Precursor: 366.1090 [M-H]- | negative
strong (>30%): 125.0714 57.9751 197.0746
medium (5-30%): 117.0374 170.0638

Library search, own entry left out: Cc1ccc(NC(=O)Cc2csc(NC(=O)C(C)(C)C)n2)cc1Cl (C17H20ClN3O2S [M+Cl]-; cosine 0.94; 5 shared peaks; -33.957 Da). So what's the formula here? C17H19F2N3O2S. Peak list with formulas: 197.0746 C9H13N2OS-. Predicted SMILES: CC(C)(C)C(=O)Nc1nc(CC(=O)NCc2c(F)cccc2F)cs1. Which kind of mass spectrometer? Orbitrap ID-X. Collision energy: NCE 60%.
